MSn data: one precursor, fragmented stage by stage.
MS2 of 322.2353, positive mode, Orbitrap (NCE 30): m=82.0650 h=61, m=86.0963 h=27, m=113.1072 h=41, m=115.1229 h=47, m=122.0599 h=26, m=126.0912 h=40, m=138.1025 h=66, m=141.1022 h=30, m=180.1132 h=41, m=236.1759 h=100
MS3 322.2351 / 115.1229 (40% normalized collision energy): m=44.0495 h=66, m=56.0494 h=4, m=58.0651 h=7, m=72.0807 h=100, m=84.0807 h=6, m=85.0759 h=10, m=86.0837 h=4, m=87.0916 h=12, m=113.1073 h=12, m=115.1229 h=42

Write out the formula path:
C15H28N7O+, minus C9H13N5O gives C6H15N2+
Question: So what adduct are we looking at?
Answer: [M+H]+
Question: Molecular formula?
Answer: C15H27N7O
Question: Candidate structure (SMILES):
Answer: CCN1CCN(C(=O)CC2CCN(c3nnnn3C)CC2)CC1
Question: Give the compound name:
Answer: 1-(4-ethylpiperazin-1-yl)-2-[1-(1-methyl-1H-1,2,3,4-tetrazol-5-yl)piperidin-4-yl]ethan-1-one
